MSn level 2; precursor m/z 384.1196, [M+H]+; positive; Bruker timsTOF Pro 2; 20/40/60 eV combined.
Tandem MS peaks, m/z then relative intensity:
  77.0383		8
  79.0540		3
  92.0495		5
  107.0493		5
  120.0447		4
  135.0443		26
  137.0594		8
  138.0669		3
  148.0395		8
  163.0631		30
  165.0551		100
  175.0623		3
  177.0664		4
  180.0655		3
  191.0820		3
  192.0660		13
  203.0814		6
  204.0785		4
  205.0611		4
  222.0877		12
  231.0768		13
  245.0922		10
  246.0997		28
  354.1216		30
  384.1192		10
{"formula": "C19H17N3O6", "groups": "amide, methoxy, benzene ring", "smiles": "COc1ccc(-c2nonc2NC(=O)C2COc3ccccc3O2)cc1OC"}
